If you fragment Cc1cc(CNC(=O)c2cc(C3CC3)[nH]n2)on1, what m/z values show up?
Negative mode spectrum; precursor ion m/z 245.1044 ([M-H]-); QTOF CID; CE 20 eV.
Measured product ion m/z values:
107.063 (538)
149.072 (532)
150.067 (817)
162.066 (360)
176.083 (999)
189.053 (338)
204.077 (634)
245.105 (740)
Collision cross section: 163.2
